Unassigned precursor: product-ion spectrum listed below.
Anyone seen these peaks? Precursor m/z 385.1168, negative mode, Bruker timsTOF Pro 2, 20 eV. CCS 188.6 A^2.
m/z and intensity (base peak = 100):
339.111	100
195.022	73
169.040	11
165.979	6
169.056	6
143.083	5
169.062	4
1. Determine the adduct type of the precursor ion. [M+HCOO]-
2. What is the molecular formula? C16H21ClN2O4
3. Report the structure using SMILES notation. CCOc1c(Cl)cccc1CC(=O)N1CC(OC)CC1C(N)=O
4. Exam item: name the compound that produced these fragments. (2S,4S)-1-[2-(3-chloro-2-ethoxyphenyl)acetyl]-4-methoxypyrrolidine-2-carboxamide
